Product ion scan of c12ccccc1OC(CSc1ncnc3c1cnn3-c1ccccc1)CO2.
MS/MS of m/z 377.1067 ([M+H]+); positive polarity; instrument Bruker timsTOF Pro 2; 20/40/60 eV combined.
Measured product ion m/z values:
77.039:6 91.054:15 103.055:7 109.029:9 119.049:6 121.029:21 149.060:12 229.054:11 235.098:6 253.055:28 267.070:8 377.108:100
